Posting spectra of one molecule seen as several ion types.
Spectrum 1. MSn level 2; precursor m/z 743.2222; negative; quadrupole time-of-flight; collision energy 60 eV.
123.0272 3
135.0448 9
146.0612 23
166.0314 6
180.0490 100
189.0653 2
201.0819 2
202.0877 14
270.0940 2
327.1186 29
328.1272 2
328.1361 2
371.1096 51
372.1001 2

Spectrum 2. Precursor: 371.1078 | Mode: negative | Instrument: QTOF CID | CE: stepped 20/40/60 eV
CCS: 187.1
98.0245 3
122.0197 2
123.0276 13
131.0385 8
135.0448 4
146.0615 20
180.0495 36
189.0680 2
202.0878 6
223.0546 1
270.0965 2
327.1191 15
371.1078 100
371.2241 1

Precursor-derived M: 372.1147 from 743.2222 as [2M-H]-; 372.1151 from 371.1078 as [M-H]-.
1. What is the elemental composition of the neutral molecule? C19H20N2O4S
2. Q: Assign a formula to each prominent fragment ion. from the [2M-H]- precursor, 202.0877 C12H12NO2-, 180.0490 C9H10NOS-, 146.0612 C9H8NO-, 135.0448 C8H7O2-
3. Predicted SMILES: C(CNC(=O)C1CC(=O)N(C)C1c1cccs1)c1ccc(C(=O)O)cc1
4. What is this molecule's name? 4-(2-{[1-methyl-5-oxo-2-(thiophen-2-yl)pyrrolidin-3-yl]formamido}ethyl)benzoic acid
